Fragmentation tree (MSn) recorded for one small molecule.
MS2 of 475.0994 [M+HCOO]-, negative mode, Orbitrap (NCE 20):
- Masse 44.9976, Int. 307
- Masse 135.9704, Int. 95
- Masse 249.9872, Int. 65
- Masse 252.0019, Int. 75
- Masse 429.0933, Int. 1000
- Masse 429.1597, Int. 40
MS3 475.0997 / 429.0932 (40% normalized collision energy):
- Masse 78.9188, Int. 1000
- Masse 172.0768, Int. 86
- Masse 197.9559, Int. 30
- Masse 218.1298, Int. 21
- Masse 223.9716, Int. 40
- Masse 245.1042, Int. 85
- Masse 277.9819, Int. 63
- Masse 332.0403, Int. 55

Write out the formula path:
C21H24BrN4O4-, minus CH2O2 gives C20H22BrN4O2-
- What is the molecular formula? C20H23BrN4O2
- Proposed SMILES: O=C(NCc1cnc2n1CCCC2)C1CCCN1C(=O)c1ccc(Br)cc1
